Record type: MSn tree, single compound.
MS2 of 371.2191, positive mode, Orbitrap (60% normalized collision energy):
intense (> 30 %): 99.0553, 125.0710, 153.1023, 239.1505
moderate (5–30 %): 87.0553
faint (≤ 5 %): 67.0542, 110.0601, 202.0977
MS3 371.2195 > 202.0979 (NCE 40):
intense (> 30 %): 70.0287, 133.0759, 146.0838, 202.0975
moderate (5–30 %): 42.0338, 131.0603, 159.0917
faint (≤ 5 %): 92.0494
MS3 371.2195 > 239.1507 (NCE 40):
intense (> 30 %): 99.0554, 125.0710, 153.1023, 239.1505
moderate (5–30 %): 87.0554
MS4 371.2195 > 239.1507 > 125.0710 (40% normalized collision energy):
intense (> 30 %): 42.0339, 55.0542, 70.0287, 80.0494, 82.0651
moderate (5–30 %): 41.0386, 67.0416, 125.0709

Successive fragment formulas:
C19H27N6O2+ -(C8H15N3O)-> C11H12N3O+
C19H27N6O2+ -(C8H8N2)-> C11H19N4O2+ -(C5H10N2O)-> C6H9N2O+
{"adduct": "[M+H]+", "formula": "C19H26N6O2", "smiles": "Cc1nc2ccccc2n1CCNC(=O)N1CCC(N2CCNC2=O)CC1", "name": "N-[2-(2-methyl-1H-1,3-benzodiazol-1-yl)ethyl]-4-(2-oxoimidazolidin-1-yl)piperidine-1-carboxamide"}
